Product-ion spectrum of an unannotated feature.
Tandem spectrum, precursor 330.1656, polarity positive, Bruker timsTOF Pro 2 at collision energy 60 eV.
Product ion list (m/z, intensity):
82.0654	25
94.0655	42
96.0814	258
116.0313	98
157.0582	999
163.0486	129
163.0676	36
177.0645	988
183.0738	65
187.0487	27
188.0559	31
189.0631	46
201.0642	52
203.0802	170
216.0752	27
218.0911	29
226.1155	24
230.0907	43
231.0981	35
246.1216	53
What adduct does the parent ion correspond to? [M+H]+. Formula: C13H18F3N7. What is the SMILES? Cn1cc(C(F)(F)F)nc1C1CCCN(Cc2nnnn2C)C1. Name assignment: 1-[(1-methyl-1H-1,2,3,4-tetrazol-5-yl)methyl]-3-[1-methyl-4-(trifluoromethyl)-1H-imidazol-2-yl]piperidine.
